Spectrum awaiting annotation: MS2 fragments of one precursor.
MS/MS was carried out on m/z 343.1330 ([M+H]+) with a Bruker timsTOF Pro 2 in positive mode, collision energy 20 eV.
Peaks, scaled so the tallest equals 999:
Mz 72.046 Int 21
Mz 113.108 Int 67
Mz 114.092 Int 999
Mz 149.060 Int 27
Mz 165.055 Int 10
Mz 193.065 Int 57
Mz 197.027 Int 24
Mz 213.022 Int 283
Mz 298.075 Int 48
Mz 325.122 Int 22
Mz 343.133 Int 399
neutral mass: 342.1249
formula: C15H22N2O5S
groups: amide; sulfonamide; benzene ring
name: 4-(3,4-dihydro-2H-1,5-benzodioxepine-7-sulfonamido)-N,N-dimethylbutanamide
smiles: C1COc2ccc(S(=O)(=O)NCCCC(=O)N(C)C)cc2OC1
